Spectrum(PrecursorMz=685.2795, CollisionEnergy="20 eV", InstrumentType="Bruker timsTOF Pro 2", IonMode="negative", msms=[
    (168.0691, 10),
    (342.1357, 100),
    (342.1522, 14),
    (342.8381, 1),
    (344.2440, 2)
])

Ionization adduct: [2M-H]-. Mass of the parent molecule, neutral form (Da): 343.1445. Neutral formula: C17H18FN5O2. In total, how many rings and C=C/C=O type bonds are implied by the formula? 11. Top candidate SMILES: CN1C(=O)CC(CNc2nc3cc(F)ccc3o2)C1c1cnn(C)c1. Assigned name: (4S,5R)-4-{[(5-fluoro-1,3-benzoxazol-2-yl)amino]methyl}-1-methyl-5-(1-methyl-1H-pyrazol-4-yl)pyrrolidin-2-one.
